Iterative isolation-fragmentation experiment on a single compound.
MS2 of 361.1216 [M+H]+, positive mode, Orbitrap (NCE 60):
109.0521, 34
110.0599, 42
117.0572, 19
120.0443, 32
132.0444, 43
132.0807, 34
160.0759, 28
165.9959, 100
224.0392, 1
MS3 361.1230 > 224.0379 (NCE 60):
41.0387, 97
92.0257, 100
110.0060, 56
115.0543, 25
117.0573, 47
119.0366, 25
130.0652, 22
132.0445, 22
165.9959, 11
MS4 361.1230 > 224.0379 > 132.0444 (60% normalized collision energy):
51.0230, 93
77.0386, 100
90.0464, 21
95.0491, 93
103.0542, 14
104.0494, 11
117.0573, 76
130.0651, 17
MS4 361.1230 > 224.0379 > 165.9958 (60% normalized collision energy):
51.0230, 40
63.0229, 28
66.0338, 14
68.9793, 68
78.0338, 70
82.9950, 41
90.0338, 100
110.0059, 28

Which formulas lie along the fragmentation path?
C18H21N2O4S+ -(C8H11NO)-> C10H10NO3S+ -(C2H4O2S)-> C8H6NO+
C18H21N2O4S+ -(C8H11NO)-> C10H10NO3S+ -(C3H6O)-> C7H4NO2S+
Formula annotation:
C18H20N2O4S
Any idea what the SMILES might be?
CCOc1ccccc1NC(=O)c1ccccc1NS(=O)(=O)C1CC1
